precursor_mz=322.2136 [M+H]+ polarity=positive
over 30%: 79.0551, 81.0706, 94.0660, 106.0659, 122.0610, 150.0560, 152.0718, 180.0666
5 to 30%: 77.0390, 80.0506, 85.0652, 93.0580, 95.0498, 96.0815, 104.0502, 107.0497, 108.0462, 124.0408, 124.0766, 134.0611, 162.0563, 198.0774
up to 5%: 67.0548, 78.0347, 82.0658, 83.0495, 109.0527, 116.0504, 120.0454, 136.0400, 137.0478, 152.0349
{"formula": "C17H27N3O3", "fragments": "180.0666 C9H10NO3+, 152.0718 C8H10NO2+, 150.0560 C8H8NO2+, 81.0706 C6H9+, 79.0551 C6H7+", "smiles": "CN(C)C1(CNC(=O)c2coc(C3CCOCC3)n2)CCCC1", "name": "N-{[1-(dimethylamino)cyclopentyl]methyl}-2-(oxan-4-yl)-1,3-oxazole-4-carboxamide", "instrument": "Bruker timsTOF Pro 2", "collision_energy": "60 eV", "ccs": "185.4"}
